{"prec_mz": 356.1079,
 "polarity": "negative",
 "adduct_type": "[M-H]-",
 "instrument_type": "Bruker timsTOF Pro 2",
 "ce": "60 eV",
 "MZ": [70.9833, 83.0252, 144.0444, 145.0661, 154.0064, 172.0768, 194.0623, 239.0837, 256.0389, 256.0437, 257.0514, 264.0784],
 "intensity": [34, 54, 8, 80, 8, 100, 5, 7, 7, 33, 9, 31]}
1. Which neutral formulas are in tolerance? C13H22F2NO6P (-0.3 ppm), C18H19N3O3S (+1.3 ppm), C15H17F2N3O5 (+4.3 ppm), C14H25ClFNO4S (-7.0 ppm), C14H23Cl2F2N3O (-9.7 ppm); 86 CHNOPSFCl formulas within 10 ppm
2. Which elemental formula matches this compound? C18H19N3O3S
3. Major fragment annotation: 256.0437 C14H10NO2S-; 172.0768 C11H10NO-; 145.0661 C10H9O-
4. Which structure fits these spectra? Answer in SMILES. N1(C(=O)c2csc(NC(C)=O)n2)CC=C(c2ccc(OC)cc2)CC1
